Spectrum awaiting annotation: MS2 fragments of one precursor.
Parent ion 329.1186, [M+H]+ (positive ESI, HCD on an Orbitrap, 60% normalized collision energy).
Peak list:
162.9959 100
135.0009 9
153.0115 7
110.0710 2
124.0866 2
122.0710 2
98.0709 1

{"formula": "C15H16N6OS", "groups": "amide; aniline nitrogen; benzene ring; piperazine; imidazole", "smiles": "N1(c2nccn2C)CCN(C(=O)c2ccc3nsnc3c2)CC1"}
